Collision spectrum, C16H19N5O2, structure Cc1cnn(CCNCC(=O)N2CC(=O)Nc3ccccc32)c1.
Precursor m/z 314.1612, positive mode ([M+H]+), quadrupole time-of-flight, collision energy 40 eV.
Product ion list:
large, >30% at m/z 83.0616 [C4H7N2+]; 133.0769 [C8H9N2+]; 138.1034 [C7H12N3+]; 147.0560 [C8H7N2O+]; 161.0718 [C9H9N2O+].
medium, 5-30% at m/z 109.0768 [C6H9N2+]; 119.0610 [C7H7N2+]; 129.0456 [C8H5N2+].
